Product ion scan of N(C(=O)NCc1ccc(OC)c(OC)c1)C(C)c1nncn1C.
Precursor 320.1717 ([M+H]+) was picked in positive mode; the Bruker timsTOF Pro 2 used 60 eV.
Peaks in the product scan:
msms = {69.0455: (36, "C3H5N2+"), 77.0388: (112, "C6H5+"), 78.0468: (55, "C6H6+"), 79.0546: (118, "C6H7+"), 80.0625: (58, "C6H8+"), 84.0561: (1000, "C3H6N3+"), 89.0391: (41, "C7H5+"), 90.0467: (131, "C7H6+"), 91.0549: (159, "C7H7+"), 105.0344: (108, "C7H5O+"), 106.0417: (145, "C5H4N3+"), 107.0500: (871, "C7H7O+"), 110.0719: (449, "C5H8N3+"), 118.0422: 61, 135.0446: (257, "C8H7O2+"), 151.0757: (511, "C9H11O2+")}
CCS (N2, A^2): 169.2
